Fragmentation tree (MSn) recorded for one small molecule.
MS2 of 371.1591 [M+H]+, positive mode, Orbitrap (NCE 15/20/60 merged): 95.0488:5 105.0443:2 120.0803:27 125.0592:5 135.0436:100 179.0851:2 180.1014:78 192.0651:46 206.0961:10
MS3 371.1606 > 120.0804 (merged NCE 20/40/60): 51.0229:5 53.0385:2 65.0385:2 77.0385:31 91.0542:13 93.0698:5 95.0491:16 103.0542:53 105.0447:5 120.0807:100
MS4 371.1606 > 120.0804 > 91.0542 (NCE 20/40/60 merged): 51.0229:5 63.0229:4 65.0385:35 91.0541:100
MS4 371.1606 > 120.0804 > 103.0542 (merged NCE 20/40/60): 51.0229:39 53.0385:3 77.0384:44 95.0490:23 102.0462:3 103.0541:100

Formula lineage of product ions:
C20H23N2O5+ -(C12H13NO5)-> C8H10N+ -(CH3N)-> C7H7+
C20H23N2O5+ -(C12H13NO5)-> C8H10N+ -(H3N)-> C8H7+
Elemental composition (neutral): C20H22N2O5
Please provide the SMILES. COC(=O)C(Cc1ccccc1)NC(=O)CNC(=O)c1ccc(OC)cc1
